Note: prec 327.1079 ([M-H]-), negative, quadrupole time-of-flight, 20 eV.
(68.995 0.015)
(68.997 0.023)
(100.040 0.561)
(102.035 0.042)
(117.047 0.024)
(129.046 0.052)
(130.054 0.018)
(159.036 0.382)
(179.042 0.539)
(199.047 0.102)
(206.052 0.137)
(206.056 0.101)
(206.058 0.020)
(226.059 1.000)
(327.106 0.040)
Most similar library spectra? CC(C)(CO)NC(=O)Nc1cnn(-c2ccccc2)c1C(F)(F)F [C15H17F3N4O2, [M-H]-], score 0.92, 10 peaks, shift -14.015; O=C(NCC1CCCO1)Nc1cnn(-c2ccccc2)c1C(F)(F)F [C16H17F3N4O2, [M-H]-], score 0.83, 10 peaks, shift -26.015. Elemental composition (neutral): C14H15F3N4O2. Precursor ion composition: C14H14F3N4O2-. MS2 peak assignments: 226.059 C10H7F3N3-, 206.052 C10H6F2N3-, 100.040 C4H6NO2-. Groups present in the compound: alcohol, urea, benzene ring, pyrazole, trifluoromethyl. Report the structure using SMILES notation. CC(CO)NC(=O)Nc1cnn(-c2ccccc2)c1C(F)(F)F.
